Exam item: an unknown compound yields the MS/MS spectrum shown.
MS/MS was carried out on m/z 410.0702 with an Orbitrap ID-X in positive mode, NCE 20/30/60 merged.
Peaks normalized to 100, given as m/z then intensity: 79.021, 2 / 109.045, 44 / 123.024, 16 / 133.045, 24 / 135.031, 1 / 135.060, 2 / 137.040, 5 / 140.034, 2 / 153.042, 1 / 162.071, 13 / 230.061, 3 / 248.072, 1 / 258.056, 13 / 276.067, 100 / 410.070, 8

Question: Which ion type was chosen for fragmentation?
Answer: [M+H]+
Question: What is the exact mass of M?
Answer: 409.0629
Question: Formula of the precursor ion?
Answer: C21H14ClFN3O3+
Question: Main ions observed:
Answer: 137.040 C8H6FO+; 123.024 C7H4FO+; 109.045 C7H6F+
Question: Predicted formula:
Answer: C21H13ClFN3O3
Question: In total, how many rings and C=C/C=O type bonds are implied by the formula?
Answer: 16
Question: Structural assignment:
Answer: O=C(Cn1cccc(-c2nc(-c3ccccc3Cl)no2)c1=O)c1ccc(F)cc1
